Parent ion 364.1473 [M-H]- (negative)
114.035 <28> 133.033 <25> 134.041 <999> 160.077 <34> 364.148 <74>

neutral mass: 365.1540
candidate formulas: C13H22ClF2N7O (+0.9 ppm), C21H20FN3O2 (+1.7 ppm), C20H25ClFNO2 (-3.3 ppm); 72 CHNOPSFCl formulas within 10 ppm
formula: C21H20FN3O2
fragments: 160.077 C10H10NO-, 134.041 C8H5FN-
groups: amide; lactam; benzene ring; indole; aryl fluoride
smiles: CC(NC(=O)c1cc2cc(F)ccc2[nH]1)c1cccc(N2CCCC2=O)c1
instrument: Bruker timsTOF Pro 2
collision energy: 40 eV
ccs: 186.1
